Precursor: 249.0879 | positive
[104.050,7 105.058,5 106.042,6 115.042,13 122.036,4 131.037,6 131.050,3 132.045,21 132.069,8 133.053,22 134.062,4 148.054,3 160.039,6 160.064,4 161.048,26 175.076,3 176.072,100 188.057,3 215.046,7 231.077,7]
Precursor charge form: [M+H]+. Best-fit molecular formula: C12H12N2O4. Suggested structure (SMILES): COc1ccc(-c2cc(C(=O)O)[nH]n2)cc1OC. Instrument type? Bruker timsTOF Pro 2. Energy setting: 40 eV. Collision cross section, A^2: 235.7.
